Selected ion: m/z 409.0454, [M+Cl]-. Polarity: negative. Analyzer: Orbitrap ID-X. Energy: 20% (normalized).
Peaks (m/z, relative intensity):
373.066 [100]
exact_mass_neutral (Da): 374.0757
Which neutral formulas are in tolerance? C12H17F3N2O6S (+0.2 ppm), C14H15FN2O9 (-0.4 ppm), C15H14ClF3N4O2 (+0.7 ppm), C11H19ClF4O7 (+1.2 ppm), C10H17ClF6N4S (-1.8 ppm); 86 CHNOPSFCl formulas within 5 ppm
Predicted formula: C15H14ClF3N4O2
What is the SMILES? N1(c2c(C#N)c(C(F)(F)F)nc3c(Cl)c(C)[nH]c23)CCOC(CO)C1
